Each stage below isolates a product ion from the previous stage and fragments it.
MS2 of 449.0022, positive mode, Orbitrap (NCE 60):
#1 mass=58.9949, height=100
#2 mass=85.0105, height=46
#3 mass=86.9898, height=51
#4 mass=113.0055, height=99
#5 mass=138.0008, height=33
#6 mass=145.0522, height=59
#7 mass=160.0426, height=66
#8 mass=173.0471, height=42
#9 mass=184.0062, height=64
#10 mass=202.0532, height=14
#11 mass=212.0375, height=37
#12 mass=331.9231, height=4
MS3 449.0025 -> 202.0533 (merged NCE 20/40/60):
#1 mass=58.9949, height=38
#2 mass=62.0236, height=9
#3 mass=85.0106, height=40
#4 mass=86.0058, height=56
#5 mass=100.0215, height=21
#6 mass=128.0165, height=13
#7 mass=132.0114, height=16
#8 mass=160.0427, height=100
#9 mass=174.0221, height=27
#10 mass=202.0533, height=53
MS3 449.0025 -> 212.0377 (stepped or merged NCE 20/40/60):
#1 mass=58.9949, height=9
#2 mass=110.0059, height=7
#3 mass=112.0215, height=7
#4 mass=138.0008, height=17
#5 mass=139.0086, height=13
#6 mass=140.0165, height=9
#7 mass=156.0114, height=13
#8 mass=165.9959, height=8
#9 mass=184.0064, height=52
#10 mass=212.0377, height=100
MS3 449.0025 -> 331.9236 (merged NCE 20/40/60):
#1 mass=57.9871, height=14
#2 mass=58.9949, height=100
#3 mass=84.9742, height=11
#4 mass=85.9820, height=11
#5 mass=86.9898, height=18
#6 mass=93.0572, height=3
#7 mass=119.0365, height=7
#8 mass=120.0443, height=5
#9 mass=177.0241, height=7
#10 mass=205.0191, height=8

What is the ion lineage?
C15H18IN2O4S+ -(C7H6INO)-> C8H12NO3S+
C15H18IN2O4S+ -(C6H8INO)-> C9H10NO3S+
C15H18IN2O4S+ -(C5H11NO2)-> C10H7INO2S+
{"adduct": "[M+H]+", "formula": "C15H17IN2O4S", "smiles": "CCOC(=O)C(N)CSC1CC(=O)N(c2ccc(I)cc2)C1=O"}
